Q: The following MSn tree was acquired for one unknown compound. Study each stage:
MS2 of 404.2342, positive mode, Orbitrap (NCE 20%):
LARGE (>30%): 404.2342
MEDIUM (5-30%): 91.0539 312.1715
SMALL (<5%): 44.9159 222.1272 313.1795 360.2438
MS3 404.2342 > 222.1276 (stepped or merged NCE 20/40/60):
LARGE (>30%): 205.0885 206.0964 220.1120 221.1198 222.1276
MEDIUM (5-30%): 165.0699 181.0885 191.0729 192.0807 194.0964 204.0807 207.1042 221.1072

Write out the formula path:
C25H30N3O2+ -(C9H14N2O2)-> C16H16N+
Q: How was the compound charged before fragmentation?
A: [M+H]+
Q: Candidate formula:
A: C25H29N3O2
Q: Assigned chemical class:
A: Organoheterocyclic compounds > Quinolines and derivatives > Indoloquinolines
Q: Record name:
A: metergoline
Q: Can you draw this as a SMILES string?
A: CN1CC(CNC(=O)OCc2ccccc2)CC2c3cccc4c3c(cn4C)CC21
